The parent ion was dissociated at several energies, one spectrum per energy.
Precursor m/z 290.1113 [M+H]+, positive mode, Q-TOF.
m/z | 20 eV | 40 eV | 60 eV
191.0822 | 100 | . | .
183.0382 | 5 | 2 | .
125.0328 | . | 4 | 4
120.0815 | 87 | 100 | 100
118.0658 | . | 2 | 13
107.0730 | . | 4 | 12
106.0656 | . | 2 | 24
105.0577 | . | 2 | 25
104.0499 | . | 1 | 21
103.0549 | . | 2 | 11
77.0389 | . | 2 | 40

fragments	191.0822 C10H11N2O2+, 107.0730 C7H9N+, 106.0656 C7H8N+, 105.0577 C7H7N+, 104.0499 C7H6N+, 77.0389 C6H5+
formula	C12H14F3N3O2
smiles	CN(CC(=O)NC(=O)NCC(F)(F)F)c1ccccc1
